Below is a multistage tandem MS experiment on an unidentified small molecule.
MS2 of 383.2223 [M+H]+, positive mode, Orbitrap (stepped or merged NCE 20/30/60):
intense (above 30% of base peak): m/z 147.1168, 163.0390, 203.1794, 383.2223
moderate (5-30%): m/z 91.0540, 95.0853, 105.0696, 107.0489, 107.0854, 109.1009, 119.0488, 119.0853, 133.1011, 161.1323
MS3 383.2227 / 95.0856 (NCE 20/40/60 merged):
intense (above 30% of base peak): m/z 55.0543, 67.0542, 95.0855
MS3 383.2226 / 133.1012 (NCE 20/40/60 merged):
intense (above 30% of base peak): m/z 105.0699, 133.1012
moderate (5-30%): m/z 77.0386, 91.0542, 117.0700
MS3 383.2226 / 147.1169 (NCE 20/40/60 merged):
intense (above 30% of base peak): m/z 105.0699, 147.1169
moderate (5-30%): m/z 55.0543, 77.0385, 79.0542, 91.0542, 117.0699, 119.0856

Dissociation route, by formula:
C24H31O4+, minus C17H20O4 gives C7H11+
C24H31O4+, minus C14H18O4 gives C10H13+
C24H31O4+, minus C13H16O4 gives C11H15+
State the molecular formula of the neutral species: C24H30O4
Structural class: Phenylpropanoids and polyketides > Coumarins and derivatives
NPClassifier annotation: Shikimates and Phenylpropanoids > Coumarins > Simple coumarins
Give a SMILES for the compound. C=C1CCC2C(C)(C)C(O)CCC2(C)C1COc1ccc2ccc(=O)oc2c1
Chemical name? Gummosin
